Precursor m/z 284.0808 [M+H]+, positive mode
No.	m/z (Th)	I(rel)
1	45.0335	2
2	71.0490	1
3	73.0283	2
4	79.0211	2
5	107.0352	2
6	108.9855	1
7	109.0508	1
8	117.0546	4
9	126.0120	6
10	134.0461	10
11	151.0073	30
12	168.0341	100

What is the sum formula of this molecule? C10H13N5O3S. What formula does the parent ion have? C10H14N5O3S+. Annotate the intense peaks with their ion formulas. 168.0341 C5H6N5S+; 151.0073 C5H3N4S+; 134.0461 C5H4N5+. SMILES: Nc1nc(S)c2ncn(C3CC(O)C(CO)O3)c2n1. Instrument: Orbitrap ID-X. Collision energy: stepped or merged NCE 15/20/60.
